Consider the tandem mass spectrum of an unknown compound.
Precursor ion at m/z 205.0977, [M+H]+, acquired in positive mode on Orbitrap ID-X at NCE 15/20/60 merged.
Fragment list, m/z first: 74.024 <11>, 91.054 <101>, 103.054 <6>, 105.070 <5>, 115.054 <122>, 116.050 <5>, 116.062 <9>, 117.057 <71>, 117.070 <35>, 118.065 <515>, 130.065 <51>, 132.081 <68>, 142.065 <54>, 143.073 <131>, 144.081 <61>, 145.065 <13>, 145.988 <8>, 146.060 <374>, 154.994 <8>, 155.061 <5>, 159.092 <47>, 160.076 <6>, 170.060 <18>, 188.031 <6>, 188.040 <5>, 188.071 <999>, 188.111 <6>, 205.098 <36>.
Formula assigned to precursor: C11H13N2O2+
What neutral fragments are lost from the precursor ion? H3N (ammonia) to 188.071
Elemental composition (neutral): C11H12N2O2
Putative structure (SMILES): NC(Cc1c[nH]c2ccccc12)C(=O)O
Give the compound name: tryptophan
